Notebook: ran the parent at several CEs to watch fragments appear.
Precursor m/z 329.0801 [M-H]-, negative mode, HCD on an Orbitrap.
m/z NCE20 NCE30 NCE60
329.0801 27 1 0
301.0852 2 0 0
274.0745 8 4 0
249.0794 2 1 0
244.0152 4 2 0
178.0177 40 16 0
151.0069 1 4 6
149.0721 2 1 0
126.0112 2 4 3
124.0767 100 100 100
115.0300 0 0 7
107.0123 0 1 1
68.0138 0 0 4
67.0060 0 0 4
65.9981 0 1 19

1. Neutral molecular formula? C16H15ClN4O2
2. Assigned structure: CC(C)(C)c1cc(C(=O)C(C#N)=NNc2cccc(Cl)c2)no1
3. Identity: ESI-09
